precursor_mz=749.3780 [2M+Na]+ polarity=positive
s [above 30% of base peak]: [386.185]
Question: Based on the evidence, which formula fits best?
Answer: C22H25N3O2
Question: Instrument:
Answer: Bruker timsTOF Pro 2
Question: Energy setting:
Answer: stepped 20/40/60 eV
Question: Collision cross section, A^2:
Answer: 259.3
